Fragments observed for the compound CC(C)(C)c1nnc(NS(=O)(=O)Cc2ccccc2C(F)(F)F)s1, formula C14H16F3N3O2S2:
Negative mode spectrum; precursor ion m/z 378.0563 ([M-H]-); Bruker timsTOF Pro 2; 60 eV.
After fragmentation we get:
intense, > 30 %: [156.0598 [C6H10N3S-],155.0519,145.0270 [C7H4F3-],103.9681]
moderate, 5–30 %: [263.0086,112.0240,97.9826 [C2N3S-],72.9857,66.0083]
faint, ≤ 5 %: [171.0089 [C8H5F2S-],159.0440]
